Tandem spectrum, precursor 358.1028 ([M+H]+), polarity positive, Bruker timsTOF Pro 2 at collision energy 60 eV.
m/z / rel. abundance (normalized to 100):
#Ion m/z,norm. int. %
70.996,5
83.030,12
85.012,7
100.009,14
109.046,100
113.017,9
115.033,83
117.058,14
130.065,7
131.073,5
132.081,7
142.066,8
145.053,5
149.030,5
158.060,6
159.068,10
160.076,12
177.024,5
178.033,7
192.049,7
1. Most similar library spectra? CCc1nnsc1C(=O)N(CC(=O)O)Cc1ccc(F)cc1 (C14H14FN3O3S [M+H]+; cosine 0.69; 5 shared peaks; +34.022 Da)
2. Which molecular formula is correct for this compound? C18H16FN3O2S
3. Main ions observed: 113.017 C4H5N2S+, 109.046 C7H6F+, 100.009 C3H4N2S+
4. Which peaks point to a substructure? 109.046 = fluorobenzyl
5. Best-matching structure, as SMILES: CCc1nnsc1C(=O)Nc1cccc(OCc2ccc(F)cc2)c1
